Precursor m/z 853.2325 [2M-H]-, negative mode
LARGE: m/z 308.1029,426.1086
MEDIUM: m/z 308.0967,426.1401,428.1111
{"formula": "C19H20F3N3O3S", "instrument": "Bruker timsTOF Pro 2", "collision_energy": "40 eV", "ccs": "270.2"}
